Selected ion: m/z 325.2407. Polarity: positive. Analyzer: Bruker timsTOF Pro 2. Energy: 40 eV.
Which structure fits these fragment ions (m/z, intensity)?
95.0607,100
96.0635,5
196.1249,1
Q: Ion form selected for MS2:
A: [M+H]+
Q: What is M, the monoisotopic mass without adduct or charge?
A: 324.2325
Q: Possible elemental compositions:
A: C19H33ClN2 (+0.6 ppm), C17H29FN4O (+2.7 ppm), C16H34ClFN2O (-2.9 ppm), C12H32N6O2S (+8.3 ppm); 11 CHNOPSFCl formulas within 10 ppm
Q: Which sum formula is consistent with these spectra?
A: C17H29FN4O
Q: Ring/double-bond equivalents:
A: 5
Q: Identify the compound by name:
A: N-{[(2S,4S)-4-fluoro-1-[(1-methyl-1H-pyrazol-4-yl)methyl]pyrrolidin-2-yl]methyl}-4-methoxycyclohexan-1-amine
Q: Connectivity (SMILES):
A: COC1CCC(NCC2CC(F)CN2Cc2cnn(C)c2)CC1
